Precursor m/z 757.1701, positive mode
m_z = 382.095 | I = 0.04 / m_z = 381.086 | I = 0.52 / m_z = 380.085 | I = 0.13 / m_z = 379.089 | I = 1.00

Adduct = [2M+H]+
Neutral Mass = 378.0805
Formula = C18H19ClN2O3S
Groups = carboxylic acid, lactam, tertiary amine, benzene ring, thiophene, aryl chloride
Smiles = O=C1C(N(C)Cc2cc(C(=O)O)sc2C)CCN1c1ccccc1Cl
Name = 4-({[1-(2-chlorophenyl)-2-oxopyrrolidin-3-yl](methyl)amino}methyl)-5-methylthiophene-2-carboxylic acid
Instrument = Bruker timsTOF Pro 2
Collision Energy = 20 eV
Ccs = 255.9
